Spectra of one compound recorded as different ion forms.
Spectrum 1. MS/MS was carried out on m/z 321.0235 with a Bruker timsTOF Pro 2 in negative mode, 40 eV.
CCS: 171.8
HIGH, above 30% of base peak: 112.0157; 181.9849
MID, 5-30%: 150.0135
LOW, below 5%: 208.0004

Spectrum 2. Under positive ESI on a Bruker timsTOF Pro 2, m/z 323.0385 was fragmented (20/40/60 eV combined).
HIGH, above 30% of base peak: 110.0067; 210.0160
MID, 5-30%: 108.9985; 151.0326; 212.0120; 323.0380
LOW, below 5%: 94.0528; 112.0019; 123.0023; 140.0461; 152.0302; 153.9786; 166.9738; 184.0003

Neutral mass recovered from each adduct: 322.0308 from 321.0235 as [M-H]-; 322.0312 from 323.0385 as [M+H]+.
Provide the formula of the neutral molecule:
C11H10N6O2S2
Can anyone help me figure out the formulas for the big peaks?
from the [M+H]+ precursor, 210.0160 C8H8N3S2+; 123.0023 C5H3N2S+; 110.0067 C5H4NS+; 108.9985 C5H3NS+
Annotation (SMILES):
n1(CCSc2nnc(-c3cccs3)[nH]2)cc([N+](=O)[O-])cn1
